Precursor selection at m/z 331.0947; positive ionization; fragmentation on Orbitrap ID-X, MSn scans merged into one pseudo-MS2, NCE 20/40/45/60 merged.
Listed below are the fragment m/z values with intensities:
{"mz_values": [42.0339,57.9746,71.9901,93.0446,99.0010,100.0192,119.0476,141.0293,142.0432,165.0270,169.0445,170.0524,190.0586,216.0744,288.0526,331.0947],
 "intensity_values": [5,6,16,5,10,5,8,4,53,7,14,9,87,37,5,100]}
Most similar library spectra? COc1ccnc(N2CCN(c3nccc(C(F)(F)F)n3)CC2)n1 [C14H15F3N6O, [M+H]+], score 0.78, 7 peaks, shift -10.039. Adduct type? [M+H]+. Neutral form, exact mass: 330.0875. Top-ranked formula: C12H13F3N6S. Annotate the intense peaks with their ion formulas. 288.0526 C10H9F3N5S+; 216.0744 C9H9F3N3+; 190.0586 C7H7F3N3+; 170.0524 C7H6F2N3+; 142.0432 C5H8N3S+; 99.0010 C3H3N2S+; 42.0339 C2H4N+. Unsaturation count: 8. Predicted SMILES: Cc1nnc(N2CCN(c3nccc(C(F)(F)F)n3)CC2)s1.
